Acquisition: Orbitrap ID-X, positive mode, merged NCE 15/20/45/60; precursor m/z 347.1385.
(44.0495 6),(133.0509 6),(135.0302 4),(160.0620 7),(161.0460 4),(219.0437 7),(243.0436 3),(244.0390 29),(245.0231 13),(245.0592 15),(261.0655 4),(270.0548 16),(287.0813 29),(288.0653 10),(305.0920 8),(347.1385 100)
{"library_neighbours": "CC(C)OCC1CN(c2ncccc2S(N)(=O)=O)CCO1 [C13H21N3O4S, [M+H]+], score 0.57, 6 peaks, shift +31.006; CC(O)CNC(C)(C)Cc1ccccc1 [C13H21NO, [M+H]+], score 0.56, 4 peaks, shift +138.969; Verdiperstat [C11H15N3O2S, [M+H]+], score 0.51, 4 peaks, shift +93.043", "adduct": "[M+H]+", "formula": "C16H19ClN6O", "precursor_ion": "C16H20ClN6O+", "smiles": "C(O)CNc1nc(Nc2cccc(Cl)c2)c2ncn(C(C)C)c2n1"}
